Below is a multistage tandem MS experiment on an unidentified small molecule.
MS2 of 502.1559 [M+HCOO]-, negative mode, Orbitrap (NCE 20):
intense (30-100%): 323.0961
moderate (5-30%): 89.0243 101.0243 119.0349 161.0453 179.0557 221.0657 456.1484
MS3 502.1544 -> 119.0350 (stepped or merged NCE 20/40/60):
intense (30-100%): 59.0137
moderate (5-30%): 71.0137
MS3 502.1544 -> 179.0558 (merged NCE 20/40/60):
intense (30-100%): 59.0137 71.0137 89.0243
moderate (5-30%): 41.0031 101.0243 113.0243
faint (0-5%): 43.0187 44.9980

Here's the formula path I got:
C21H28NO13- -(C17H21NO9)-> C4H7O4-
C21H28NO13- -(C15H17NO7)-> C6H11O6-
formula	C20H27NO11
smiles	C1(O)C(OC(C#N)c2ccccc2)OC(COC2OC(CO)C(O)C(O)C2O)C(O)C1O
main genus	Prunus
